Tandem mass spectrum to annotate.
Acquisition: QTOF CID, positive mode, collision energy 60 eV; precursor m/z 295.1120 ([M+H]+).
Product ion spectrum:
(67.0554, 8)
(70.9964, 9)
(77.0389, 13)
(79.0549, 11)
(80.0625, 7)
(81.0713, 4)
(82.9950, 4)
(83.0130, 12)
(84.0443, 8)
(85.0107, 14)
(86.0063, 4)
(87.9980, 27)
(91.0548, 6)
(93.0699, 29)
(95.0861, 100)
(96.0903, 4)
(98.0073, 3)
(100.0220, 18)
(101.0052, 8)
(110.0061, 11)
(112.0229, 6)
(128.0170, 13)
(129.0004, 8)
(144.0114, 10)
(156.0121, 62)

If [M+H]+ is correct, the neutral compound is 295.1120 - 1.0073 = 294.1047 Da.
The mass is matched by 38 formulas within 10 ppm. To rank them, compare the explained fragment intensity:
C11H19FN2O4S -0.8 ppm, 99%
C14H18N2O3S +3.1 ppm, 99%
C9H19ClN6OS +6.0 ppm, 99%
C8H19N6O2PS +6.6 ppm, 99%
Coverage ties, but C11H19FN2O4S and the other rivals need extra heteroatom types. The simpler C14H18N2O3S is right (+3.1 ppm; RDBE 7).
Sub-formulas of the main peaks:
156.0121 C6H6NO2S+, loss of C8H13NO
144.0114 C5H6NO2S+, loss of C9H13NO
128.0170 C5H6NOS+, loss of C9H13NO2
110.0061 C5H4NS+, loss of C9H15NO3
100.0220 C4H6NS+, loss of C10H13NO3
95.0861 C7H11+, loss of C7H8N2O3S
93.0699 C7H9+, loss of C7H10N2O3S
79.0549 C6H7+, loss of C8H12N2O3S
77.0389 C6H5+, loss of C8H14N2O3S
Fragment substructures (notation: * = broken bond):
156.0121 *Cc1nc(C)c(C(=O)O)s1
144.0114 *c1nc(C)c(C(=O)O)s1
128.0170 *C(=O)c1sc(*)nc1C
110.0061 *Cc1nc(C)c(*)s1
Thus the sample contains 2-{[2-(cyclohex-1-en-1-yl)acetamido]methyl}-4-methyl-1,3-thiazole-5-carboxylic acid (C14H18N2O3S), drawn as Cc1nc(CNC(=O)CC2=CCCCC2)sc1C(=O)O.
Be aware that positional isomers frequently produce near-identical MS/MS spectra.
